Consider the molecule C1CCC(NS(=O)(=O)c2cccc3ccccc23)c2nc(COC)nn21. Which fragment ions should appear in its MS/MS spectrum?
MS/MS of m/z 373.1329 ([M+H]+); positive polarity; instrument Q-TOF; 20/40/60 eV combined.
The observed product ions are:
# strong (>30%)
166.0983 [C8H12N3O+] 341.1071 [C17H17N4O2S+] 373.1336 [C18H21N4O3S+]
# medium (5-30%)
127.0551 [C10H7+] 134.0720 [C7H8N3+] 136.0878 [C7H10N3+] 141.0703 149.0829 [C7H9N4+] 150.0902 156.0812 220.1001 259.1094 260.1184 277.1466
# weak (<5%)
82.0402 [C3H4N3+] 132.0564 [C7H6N3+] 181.0766 208.0871 258.1028 306.0695
CCS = 185.7
